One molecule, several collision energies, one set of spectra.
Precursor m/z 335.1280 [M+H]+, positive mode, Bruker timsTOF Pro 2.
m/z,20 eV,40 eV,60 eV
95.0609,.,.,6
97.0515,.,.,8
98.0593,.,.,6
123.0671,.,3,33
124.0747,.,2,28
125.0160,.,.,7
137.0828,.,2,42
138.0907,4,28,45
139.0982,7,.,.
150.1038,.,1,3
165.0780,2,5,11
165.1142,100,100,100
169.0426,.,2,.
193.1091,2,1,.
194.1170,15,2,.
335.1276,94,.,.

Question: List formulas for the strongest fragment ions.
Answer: 165.1142 C8H13N4+; 165.0780 C7H9N4O+; 137.0828 C6H9N4+; 123.0671 C5H7N4+
Question: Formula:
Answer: C16H19ClN4O2
Question: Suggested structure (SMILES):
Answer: Cc1ccc(Cl)c(OC(C)C(=O)Nc2nnc3n2CCCC3)c1
